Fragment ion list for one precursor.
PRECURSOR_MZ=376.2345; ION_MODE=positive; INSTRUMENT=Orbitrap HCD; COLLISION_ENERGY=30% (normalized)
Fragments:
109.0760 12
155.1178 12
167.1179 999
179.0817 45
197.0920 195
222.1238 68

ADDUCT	[M+H]+
PRECURSOR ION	C19H30N5O3+
FRAGMENTS	222.1238 C11H16N3O2+, 179.0817 C9H11N2O2+, 167.1179 C9H15N2O+
FORMULA	C19H29N5O3
SMILES	C1(C)Cc2c(C(=O)N(C)Cc3c(C)nn(CCOC)c3C)n[nH]c2C(C)O1
